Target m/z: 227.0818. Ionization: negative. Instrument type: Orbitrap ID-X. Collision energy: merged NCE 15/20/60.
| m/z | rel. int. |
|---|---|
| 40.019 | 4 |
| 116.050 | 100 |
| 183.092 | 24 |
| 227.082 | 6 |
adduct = [M-H]-
neutral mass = 228.0899
candidate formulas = C10H16ClF3 (-0.8 ppm), C8H12F4N2O (+2.2 ppm), C13H12N2O2 (-3.5 ppm), C5H14ClFN6O (-4.8 ppm); 6 CHNOPSFCl formulas within 5 ppm
formula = C13H12N2O2
fragments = 183.092 C12H11N2-
name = 2-(3-cyclopropyl-1H-pyrazol-1-yl)benzoic acid
smiles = O=C(O)c1ccccc1-n1ccc(C2CC2)n1
